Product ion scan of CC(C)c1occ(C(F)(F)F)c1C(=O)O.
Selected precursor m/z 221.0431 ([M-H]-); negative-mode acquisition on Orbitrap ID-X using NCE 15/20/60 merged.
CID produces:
89.0392 <3> "C7H5-"
109.0455 <10>
129.0519 <29> "C7H7F2-"
177.0528 <100> "C8H8F3O-"
221.0428 <4> "C9H8F3O3-"
